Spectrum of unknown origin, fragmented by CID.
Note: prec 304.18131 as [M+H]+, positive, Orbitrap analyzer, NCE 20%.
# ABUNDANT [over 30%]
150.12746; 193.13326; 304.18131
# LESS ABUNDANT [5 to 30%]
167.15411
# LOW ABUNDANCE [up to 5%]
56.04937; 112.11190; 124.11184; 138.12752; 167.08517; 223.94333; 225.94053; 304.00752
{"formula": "C17H22FN3O", "rdbe": "8", "groups": "tertiary amine; urea; benzene ring; pyrrolidine; aryl fluoride", "smiles": "O=C(Nc1ccccc1F)N1CC(N2CC3CCCC3C2)C1"}
